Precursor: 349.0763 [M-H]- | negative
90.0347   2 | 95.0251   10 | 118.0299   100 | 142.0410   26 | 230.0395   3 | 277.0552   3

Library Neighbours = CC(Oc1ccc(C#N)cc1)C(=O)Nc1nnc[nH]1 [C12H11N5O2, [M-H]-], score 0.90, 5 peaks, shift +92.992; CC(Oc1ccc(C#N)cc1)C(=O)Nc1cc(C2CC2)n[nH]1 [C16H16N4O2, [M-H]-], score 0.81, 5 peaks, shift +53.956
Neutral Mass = 350.0837
Candidate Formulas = C18H14N4O2S (-0.5 ppm), C10H16ClFN8OS (-1.3 ppm), C23H11FN2O (-5.6 ppm), C13H12ClFN8O (+8.3 ppm); 113 CHNOPSFCl formulas within 10 ppm
Formula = C18H14N4O2S
Fragments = 230.0395 C11H8N3OS-; 118.0299 C7H4NO-
Smiles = CC(Oc1ccc(C#N)cc1)C(=O)Nc1nc(-c2ccccc2)ns1
Name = 2-(4-cyanophenoxy)-N-(3-phenyl-1,2,4-thiadiazol-5-yl)propanamide
Instrument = Bruker timsTOF Pro 2
Collision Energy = 40 eV
Ccs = 188.5
